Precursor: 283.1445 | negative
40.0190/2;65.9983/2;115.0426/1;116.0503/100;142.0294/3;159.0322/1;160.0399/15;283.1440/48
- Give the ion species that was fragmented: [M-H]-
- Which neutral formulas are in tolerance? C7H18F2N8O2 (-1.1 ppm), C12H20F4N2O (+2.1 ppm), C17H20N2O2 (-2.5 ppm), C10H25FN4S2 (+4.6 ppm); 11 CHNOPSFCl formulas within 5 ppm
- Top-ranked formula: C17H20N2O2
- Top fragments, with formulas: 160.0399 C9H6NO2-, 116.0503 C8H6N-
- From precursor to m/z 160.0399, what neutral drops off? C8H13N
- What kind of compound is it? Indoles and derivatives / Indolecarboxylic acids and derivatives
- Assigned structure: CN1C2CCC1CC(OC(=O)c1c[nH]c3ccccc13)C2
- Best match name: tropisetron
- Instrument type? Orbitrap ID-X, MSn scans merged into one pseudo-MS2
- Energy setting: NCE 20/40/45/60 merged
